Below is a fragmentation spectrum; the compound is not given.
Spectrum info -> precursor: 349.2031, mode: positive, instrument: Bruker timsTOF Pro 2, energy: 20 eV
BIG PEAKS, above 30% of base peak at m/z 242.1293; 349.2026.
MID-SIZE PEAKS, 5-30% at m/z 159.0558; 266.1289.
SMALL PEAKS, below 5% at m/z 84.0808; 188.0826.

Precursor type [M+H]+; M(neutral) = 349.2031 - 1.0073 = 348.1958 Da.
The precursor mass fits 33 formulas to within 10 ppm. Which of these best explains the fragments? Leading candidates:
C13H26ClFN8 +1.5 ppm, 100%
C21H24N4O +2.3 ppm, 100%
C13H25F5N4O +2.8 ppm, 82%
C16H24F4N4 +6.1 ppm, 82%
C14H21FN10 +6.8 ppm, 82%
Parsimony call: C21H24N4O (+2.3 ppm, RDBE 12) beats C13H26ClFN8, which covers the fragments equally but needs more heteroatom kinds.
Consistent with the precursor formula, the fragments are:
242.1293 C14H16N3O+, loss of C7H9N
159.0558 C9H7N2O+, loss of C12H18N2
Structure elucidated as Cc1ccn2cc(C(=O)N3CCC(Nc4ccccc4C)CC3)nc2c1; its formula is C21H24N4O.
Similar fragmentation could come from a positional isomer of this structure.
